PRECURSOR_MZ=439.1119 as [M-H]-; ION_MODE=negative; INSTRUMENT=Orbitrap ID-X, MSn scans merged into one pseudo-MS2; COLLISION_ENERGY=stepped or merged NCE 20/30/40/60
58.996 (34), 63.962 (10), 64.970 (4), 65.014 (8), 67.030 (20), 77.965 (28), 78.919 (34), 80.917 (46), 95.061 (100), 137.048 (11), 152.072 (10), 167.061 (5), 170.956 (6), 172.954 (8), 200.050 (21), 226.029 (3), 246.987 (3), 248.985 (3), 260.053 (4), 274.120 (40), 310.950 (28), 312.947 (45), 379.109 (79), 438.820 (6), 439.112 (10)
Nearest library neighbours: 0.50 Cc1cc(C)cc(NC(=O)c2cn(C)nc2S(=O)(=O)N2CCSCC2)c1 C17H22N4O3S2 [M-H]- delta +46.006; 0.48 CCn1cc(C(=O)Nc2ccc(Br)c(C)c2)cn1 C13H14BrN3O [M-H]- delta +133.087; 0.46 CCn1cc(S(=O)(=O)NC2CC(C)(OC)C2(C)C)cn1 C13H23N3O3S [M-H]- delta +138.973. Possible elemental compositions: C18H24N4O5S2 (+0.8 ppm), C20H21N6O2PS (+1.7 ppm), C12H22Cl2N10O4 (-2.4 ppm), C13H24F4N4O4S2 (+3.8 ppm), C25H25ClO3S (-4.8 ppm); 149 CHNOPSFCl formulas within 5 ppm. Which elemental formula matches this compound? C18H24N4O5S2. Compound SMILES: CCn1cc(C(=O)Nc2cc(OC)cc(OC)c2)c(S(=O)(=O)N2CCSCC2)n1. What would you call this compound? N-(3,5-DIMETHOXYPHENYL)-1-ETHYL-3-(THIOMORPHOLINE-4-SULFONYL)-1H-PYRAZOLE-4-CARBOXAMIDE.
